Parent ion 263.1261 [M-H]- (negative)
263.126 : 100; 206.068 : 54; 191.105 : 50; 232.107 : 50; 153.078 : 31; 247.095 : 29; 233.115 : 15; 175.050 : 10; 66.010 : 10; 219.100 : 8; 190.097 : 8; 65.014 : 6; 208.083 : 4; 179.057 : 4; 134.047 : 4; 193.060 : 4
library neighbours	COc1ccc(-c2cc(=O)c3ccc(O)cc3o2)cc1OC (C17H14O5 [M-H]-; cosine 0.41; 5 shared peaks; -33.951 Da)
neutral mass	264.1335
candidate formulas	C11H16N6O2 (-0.4 ppm), C10H20N2O6 (+4.7 ppm), C8H17FN6O3 (-4.7 ppm); 7 CHNOPSFCl formulas within 5 ppm
formula	C11H16N6O2
fragments	247.095 C10H11N6O2-; 233.115 C10H13N6O-; 232.107 C10H12N6O-; 219.100 C9H11N6O-; 206.068 C8H8N5O2-; 191.105 C8H11N6-; 175.050 C7H5N5O-; 153.078 C6H9N4O-
smiles	c1(N2CCNCC2)nc2nc(COC)cc(=O)n2[nH]1
instrument	Orbitrap ID-X, MSn scans merged into one pseudo-MS2
collision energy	merged NCE 20/40/60
